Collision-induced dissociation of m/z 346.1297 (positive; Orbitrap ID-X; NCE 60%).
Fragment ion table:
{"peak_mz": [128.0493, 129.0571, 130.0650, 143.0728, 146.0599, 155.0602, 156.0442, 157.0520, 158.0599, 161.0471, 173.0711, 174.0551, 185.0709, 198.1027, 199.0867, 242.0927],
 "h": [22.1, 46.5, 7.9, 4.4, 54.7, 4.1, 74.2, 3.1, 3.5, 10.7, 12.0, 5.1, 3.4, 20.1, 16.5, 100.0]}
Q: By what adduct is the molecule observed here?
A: [M+H]+
Q: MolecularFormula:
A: C19H15N5O2
Q: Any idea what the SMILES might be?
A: O=C(NCCn1nnc2ccccc2c1=O)c1ccc2ncccc2c1
